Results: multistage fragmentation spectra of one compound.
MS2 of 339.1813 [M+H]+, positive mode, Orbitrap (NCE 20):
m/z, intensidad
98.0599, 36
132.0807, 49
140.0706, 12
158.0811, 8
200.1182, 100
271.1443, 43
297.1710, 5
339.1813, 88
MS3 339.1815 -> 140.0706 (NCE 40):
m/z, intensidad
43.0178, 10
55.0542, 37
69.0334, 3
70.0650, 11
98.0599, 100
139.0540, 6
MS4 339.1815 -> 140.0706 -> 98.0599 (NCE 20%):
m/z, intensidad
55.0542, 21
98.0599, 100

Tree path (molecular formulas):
C19H23N4O2+ -(C12H13N3)-> C7H10NO2+ -(C2H2O)-> C5H8NO+
Q: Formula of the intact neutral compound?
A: C19H22N4O2
Q: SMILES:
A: C1(C(=O)N2CC(n3cccn3)Cc3ccccc32)CCN(C(C)=O)C1
